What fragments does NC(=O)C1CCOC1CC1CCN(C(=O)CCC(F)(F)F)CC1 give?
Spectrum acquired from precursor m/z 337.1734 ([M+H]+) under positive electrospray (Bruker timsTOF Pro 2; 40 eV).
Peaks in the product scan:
82.0654 128 C5H8N+
93.0711 78
105.0704 79 C8H9+
107.0860 75 C8H11+
110.0972 188 C7H12N+
133.1017 129 C10H13+
150.1278 81 C10H16N+
151.1141 58
168.1389 93 C10H18NO+
178.1234 165
195.1485 69 C11H19N2O+
196.1338 999
CCS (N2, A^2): 166.1
